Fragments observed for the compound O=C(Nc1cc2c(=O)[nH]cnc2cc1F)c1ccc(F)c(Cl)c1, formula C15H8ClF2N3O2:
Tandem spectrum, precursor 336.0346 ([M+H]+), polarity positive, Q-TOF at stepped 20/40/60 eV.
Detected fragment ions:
336.036:100[C15H9ClF2N3O2+] 316.029:16[C15H8ClFN3O2+] 218.017:3 181.041:19 180.057:8[C8H7FN3O+] 179.049:8 164.016:3 156.987:44 152.038:5 138.035:3[C7H5FNO+] 128.991:24[C6H3ClF+] 108.984:3[C6H2Cl+]
CCS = 178.1
